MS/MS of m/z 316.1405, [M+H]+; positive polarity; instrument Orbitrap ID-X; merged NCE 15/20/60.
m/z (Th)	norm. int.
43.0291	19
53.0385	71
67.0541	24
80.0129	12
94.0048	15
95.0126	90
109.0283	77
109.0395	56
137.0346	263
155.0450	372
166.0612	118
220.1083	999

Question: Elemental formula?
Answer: C15H17N5O3
Question: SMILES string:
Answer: c1ccnnc1OC1CCCN(C(=O)c2ccc(=O)n(C)n2)C1
